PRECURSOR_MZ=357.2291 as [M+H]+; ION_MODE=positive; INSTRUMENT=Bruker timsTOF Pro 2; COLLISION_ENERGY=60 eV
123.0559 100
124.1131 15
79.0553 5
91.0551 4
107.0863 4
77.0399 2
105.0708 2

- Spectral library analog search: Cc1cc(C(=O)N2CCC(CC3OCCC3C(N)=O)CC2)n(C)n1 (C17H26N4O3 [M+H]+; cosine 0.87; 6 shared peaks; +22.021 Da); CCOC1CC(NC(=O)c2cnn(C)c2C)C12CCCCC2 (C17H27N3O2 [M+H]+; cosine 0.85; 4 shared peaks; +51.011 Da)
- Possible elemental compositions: C20H28N4O2 (+1.7 ppm), C17H34F2O3S (+6.0 ppm), C13H33FN6S2 (+7.3 ppm), C25H28N2 (-9.6 ppm); 36 CHNOPSFCl formulas within 10 ppm
- State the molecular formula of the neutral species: C20H28N4O2
- What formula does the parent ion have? C20H29N4O2+
- Interpreted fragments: 124.1131 C8H14N+; 123.0559 C6H7N2O+; 107.0863 C8H11+; 91.0551 C7H7+; 79.0553 C6H7+
- Functional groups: amide, piperidine, pyrazole
- SMILES: c1(C)[nH]nc(C(=O)N2CC3CCC2C(CNC(=O)C24CC(C2)C4)C3)c1C
